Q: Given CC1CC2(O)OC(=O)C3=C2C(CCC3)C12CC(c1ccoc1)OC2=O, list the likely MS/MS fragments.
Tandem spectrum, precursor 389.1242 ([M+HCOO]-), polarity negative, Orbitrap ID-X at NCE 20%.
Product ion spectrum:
strong (>30%): 343.1160 [C19H19O6-]
medium (5-30%): 44.9977 [CHO2-]
weak (<5%): 151.0395 [C8H7O3-] 255.1375 [C17H19O2-] 299.1269 [C18H19O4-] 301.1428 [C18H21O4-]
